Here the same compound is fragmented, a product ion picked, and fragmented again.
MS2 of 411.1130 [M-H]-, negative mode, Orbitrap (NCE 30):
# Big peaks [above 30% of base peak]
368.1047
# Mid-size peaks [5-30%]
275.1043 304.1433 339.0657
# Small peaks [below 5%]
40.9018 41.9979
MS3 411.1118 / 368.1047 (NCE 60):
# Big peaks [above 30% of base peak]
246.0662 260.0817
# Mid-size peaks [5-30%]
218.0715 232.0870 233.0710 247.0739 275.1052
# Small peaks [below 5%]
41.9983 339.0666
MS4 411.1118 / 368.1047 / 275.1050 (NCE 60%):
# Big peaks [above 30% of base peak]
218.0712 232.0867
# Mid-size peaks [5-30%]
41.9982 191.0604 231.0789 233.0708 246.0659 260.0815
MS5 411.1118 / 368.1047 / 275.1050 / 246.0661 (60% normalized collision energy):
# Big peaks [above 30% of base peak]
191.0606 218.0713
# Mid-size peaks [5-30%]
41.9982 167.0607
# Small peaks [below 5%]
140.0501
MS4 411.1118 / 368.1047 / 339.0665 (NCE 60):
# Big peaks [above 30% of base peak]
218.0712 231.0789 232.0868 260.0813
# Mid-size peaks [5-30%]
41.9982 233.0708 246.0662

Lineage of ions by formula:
C20H19N4O4S-, minus CHNO gives C19H18N3O3S-, minus C2H5 gives C17H13N3O3S-
Based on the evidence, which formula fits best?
C20H20N4O4S
Based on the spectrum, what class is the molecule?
Benzimidazoles
Give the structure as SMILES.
CCn1c(=O)n(CC)c2cc(NC3=C(C(N)=O)S(=O)(=O)c4ccccc43)ccc21
So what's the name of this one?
3-[(1,3-DIETHYL-2-OXO-2,3-DIHYDRO-1H-1,3-BENZIMIDAZOL-5-YL)AMINO]-1,1-DIOXO-1H-1-BENZOTHIOPHENE-2-CARBOXAMIDE
